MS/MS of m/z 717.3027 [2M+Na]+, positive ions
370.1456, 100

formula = C17H19F2N5O
instrument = Bruker timsTOF Pro 2
collision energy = 40 eV
ccs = 278.1
